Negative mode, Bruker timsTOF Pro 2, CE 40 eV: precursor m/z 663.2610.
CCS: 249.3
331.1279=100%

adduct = [2M-H]-
formula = C15H19F3N2O3
